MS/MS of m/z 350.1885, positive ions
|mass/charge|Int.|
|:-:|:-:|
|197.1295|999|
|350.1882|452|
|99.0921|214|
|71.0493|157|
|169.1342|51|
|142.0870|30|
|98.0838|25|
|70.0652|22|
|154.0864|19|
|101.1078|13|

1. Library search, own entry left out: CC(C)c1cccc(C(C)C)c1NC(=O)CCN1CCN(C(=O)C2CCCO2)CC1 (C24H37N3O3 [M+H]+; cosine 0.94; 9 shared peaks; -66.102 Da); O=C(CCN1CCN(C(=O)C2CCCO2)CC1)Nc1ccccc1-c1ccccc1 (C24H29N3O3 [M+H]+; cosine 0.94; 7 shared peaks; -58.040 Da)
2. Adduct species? [M+H]+
3. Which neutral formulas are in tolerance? C18H24FN3O3 (+3.0 ppm), C12H25FN7O2P (+6.0 ppm), C15H28FN3O3S (-6.6 ppm); 38 CHNOPSFCl formulas within 10 ppm
4. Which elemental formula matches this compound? C18H24FN3O3
5. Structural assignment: O=C(CCN1CCN(C(=O)C2CCCO2)CC1)Nc1cccc(F)c1
6. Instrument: Bruker timsTOF Pro 2
7. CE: 20/40/60 eV combined
8. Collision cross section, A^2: 191.1
